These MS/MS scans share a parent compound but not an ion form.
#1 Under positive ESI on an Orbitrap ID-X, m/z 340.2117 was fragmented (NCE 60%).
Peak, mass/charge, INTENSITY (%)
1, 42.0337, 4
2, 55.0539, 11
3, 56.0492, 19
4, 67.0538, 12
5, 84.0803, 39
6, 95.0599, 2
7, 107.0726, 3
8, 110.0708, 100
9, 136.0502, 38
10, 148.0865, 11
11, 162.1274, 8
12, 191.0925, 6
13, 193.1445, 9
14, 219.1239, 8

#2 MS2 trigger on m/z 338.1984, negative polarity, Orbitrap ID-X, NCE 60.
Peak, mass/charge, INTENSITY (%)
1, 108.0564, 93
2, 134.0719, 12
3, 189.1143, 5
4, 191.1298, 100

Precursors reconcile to 339.2044 from 340.2117 as [M+H]+; 339.2057 from 338.1984 as [M-H]-.
Predicted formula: C19H25N5O. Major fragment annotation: from the [M-H]- precursor, 191.1298 C10H15N4-; 189.1143 C10H13N4-; 134.0719 C7H8N3-; 108.0564 C5H6N3-. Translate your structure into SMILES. Cc1cc(NC2CCN(C(=O)Nc3ccc(C)c(C)c3)CC2)ncn1.
